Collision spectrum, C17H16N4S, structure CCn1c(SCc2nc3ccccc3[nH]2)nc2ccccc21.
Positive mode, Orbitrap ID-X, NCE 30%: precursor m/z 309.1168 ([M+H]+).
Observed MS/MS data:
big peaks, >30%: 131.0601 179.0638
mid-size peaks, 5-30%: 108.0440
small peaks, <5%: 136.0756 147.0915 276.1381
